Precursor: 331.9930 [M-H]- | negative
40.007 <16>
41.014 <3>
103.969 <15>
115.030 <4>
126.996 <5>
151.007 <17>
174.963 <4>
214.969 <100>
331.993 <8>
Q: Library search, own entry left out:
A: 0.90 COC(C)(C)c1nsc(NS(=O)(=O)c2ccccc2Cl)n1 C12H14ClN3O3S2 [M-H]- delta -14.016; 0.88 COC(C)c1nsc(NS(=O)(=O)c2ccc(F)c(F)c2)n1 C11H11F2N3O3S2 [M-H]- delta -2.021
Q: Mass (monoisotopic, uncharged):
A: 333.0009
Q: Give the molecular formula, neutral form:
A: C11H12ClN3O3S2
Q: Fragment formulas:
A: 174.963 C6H4ClO2S-
Q: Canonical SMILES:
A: CCOCc1nnc(NS(=O)(=O)c2ccc(Cl)cc2)s1
Q: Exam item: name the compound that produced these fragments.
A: 4-chloro-N-[5-(ethoxymethyl)-1,3,4-thiadiazol-2-yl]benzenesulfonamide
Q: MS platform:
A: Orbitrap ID-X, MSn scans merged into one pseudo-MS2
Q: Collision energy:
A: NCE 20/40/45/60 merged
